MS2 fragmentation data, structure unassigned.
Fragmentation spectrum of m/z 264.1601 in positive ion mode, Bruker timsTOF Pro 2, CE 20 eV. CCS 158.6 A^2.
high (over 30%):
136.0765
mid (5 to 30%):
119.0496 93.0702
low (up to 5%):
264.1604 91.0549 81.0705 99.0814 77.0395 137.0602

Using [M+H]+, the arithmetic 264.1601 - 1.0073 gives 263.1528 Da for M.
Mass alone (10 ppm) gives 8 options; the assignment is C15H21NO3, error +2.6 ppm, RDBE 6.
Which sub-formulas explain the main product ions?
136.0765 C8H10NO+, loss of C7H12O2
119.0496 C8H7O+, loss of C7H15NO2
93.0702 C7H9+, loss of C8H13NO3
Match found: C15H21NO3 / C(O)CC1(NC(=O)c2ccc(C)cc2)CCOCC1
